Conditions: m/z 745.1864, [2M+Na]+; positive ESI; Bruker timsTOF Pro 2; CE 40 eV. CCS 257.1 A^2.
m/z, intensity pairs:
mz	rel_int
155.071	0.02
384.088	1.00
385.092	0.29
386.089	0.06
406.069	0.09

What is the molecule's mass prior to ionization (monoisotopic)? 361.0984
Based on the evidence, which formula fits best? C18H19NO5S
Output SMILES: COc1cccc(CS(=O)(=O)N2CCC(C(=O)O)c3ccccc32)c1
